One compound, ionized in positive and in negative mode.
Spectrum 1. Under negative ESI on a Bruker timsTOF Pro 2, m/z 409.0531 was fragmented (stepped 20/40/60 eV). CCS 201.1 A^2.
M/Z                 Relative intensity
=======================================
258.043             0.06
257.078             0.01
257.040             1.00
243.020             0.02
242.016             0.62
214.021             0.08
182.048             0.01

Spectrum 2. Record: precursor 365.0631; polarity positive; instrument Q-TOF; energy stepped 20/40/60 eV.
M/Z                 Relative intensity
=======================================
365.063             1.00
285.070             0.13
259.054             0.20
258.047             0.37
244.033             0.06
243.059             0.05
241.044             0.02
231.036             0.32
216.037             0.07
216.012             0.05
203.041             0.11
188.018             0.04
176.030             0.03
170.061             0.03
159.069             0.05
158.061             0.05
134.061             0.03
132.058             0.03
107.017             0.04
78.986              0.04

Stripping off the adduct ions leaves 364.0549 from 409.0531 as [M+HCOO]-; 364.0558 from 365.0631 as [M+H]+.
Q: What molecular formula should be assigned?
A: C16H16N2O4S2
Q: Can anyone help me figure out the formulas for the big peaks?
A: from the [M+H]+ precursor, 285.070 C15H13N2O2S+; 259.054 C13H11N2O2S+; 258.047 C13H10N2O2S+; 243.059 C13H11N2OS+; 78.986 CH3O2S+
Q: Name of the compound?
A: 3-(2-methanesulfonylethyl)-6-(4-methoxyphenyl)-3H,4H-thieno[3,2-d]pyrimidin-4-one
Q: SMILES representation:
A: COc1ccc(-c2cc3ncn(CCS(C)(=O)=O)c(=O)c3s2)cc1
